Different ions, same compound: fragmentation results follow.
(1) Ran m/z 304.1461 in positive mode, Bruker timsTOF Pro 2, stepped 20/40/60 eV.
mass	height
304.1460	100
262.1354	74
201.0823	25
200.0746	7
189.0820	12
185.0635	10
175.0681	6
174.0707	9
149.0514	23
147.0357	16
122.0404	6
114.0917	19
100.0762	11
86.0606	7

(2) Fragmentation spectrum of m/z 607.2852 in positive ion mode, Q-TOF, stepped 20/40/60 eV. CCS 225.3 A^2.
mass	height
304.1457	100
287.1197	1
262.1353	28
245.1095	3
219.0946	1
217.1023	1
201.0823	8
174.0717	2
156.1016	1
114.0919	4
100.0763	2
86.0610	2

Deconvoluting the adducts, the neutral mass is 303.1388 from 304.1461 as [M+H]+; 303.1390 from 607.2852 as [2M+H]+.
Deduce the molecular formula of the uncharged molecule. C16H18FN3O2. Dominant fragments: from the [2M+H]+ precursor, 304.1457 C16H19FN3O2+; 262.1353 C14H17FN3O+; 201.0823 C12H10FN2+; 114.0919 C6H12NO+. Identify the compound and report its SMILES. CC(=O)N1CCOC2CCN(c3ccc(F)cc3C#N)CC21.
